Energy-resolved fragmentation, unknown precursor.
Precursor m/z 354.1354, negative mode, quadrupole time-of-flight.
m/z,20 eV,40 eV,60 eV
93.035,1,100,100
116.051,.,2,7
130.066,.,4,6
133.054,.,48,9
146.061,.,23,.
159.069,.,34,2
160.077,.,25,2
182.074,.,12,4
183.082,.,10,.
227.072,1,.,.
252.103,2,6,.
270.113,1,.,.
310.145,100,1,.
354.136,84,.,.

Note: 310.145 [C19H20NO3-] is the top peak at low CE, replaced by 93.035 [C6H5O-] once the energy is high.
{"adduct": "[M-H]-", "fragments": "310.145 C19H20NO3-, 183.082 C13H11O-, 182.074 C13H10O-, 160.077 C10H10NO-, 159.069 C10H9NO-, 146.061 C9H8NO-, 133.054 C8H7NO-, 93.035 C6H5O-", "formula": "C20H21NO5", "smiles": "C1COCC(CC(=O)O)N1C(=O)c1ccc(COc2ccccc2)cc1"}
